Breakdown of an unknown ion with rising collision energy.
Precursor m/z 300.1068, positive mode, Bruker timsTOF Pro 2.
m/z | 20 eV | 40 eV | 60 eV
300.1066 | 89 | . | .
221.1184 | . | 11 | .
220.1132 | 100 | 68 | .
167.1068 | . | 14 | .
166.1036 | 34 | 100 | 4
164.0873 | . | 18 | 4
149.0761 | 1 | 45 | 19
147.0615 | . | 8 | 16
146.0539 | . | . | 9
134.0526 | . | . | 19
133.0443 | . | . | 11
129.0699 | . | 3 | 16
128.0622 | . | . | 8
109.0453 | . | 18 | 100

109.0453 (C7H6F+) becomes the base peak at high energy, while 220.1132 (C13H15FNO+) holds that role at low energy.
adduct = [M+H]+
fragments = 220.1132 C13H15FNO+; 166.1036 C10H13FN+; 164.0873 C10H11FN+; 149.0761 C10H10F+; 147.0615 C10H8F+; 134.0526 C9H7F+; 133.0443 C9H6F+; 129.0699 C10H9+
formula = C14H18FNO3S
smiles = CS(=O)(=O)CCC(=O)N1CCC(c2cccc(F)c2)C1
